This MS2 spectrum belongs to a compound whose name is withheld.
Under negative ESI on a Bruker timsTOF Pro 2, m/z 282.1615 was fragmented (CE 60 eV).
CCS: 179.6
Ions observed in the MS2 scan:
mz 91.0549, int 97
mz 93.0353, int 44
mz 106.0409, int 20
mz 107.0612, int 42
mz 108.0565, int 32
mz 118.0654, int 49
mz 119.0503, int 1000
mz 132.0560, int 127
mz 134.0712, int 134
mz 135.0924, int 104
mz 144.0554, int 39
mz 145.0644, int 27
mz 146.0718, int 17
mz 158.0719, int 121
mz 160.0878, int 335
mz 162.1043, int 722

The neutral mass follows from [M-H]- as 282.1615 + 1.0073 = 283.1688 Da.
Within 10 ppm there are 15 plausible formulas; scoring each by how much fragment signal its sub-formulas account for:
C17H21N3O +1.1 ppm, 100%
C14H22FN3O2 -2.9 ppm, 95%
C10H18FN9 +6.6 ppm, 98%
C10H18FN9 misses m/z 93.0353; C17H21N3O gets it as C6H5O-.
Fragment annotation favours C17H21N3O, with a +1.1 ppm error and RDBE of 9.
With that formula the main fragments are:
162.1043 C9H12N3-, loss of C8H8O
160.0878 C9H10N3-, loss of C8H10O
135.0924 C8H11N2-, loss of C9H9NO
134.0712 C7H8N3-, loss of C10H12O
132.0560 C7H6N3-, loss of C10H14O
119.0503 C8H7O-, loss of C9H13N3
118.0654 C8H8N-, loss of C9H12N2O
93.0353 C6H5O-, loss of C11H15N3
91.0549 C7H7-, loss of C10H13N3O
Which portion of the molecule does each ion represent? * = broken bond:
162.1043 *Nc1ncnc2c1CCCCC2
160.0878 *Nc1ncnc2c1CCCCC2
119.0503 *C(C)c1cccc(O)c1
118.0654 *NC(C)c1cccc(*)c1
We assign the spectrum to 3-[(1S)-1-({5H,6H,7H,8H,9H-cyclohepta[d]pyrimidin-4-yl}amino)ethyl]phenol, formula C17H21N3O, SMILES CC(Nc1ncnc2c1CCCCC2)c1cccc(O)c1.
